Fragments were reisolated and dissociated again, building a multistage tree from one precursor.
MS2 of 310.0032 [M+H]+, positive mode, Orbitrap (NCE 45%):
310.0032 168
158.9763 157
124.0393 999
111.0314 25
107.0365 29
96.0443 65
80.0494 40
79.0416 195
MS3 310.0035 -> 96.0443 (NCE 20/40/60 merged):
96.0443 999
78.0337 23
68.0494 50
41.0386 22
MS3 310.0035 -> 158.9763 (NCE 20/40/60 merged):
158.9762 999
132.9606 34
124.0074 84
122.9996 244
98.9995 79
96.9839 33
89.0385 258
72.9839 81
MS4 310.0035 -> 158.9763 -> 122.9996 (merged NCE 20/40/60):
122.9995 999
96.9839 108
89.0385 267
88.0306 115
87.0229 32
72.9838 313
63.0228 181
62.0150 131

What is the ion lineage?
C14H10Cl2NO3+ -(C9H4Cl2O2)-> C5H6NO+
C14H10Cl2NO3+ -(C7H5NO3)-> C7H5Cl2+ -(ClH)-> C7H4Cl+
Proposed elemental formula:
C14H9Cl2NO3
Structure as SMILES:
O=C(COC(=O)c1ccncc1)c1ccc(Cl)c(Cl)c1
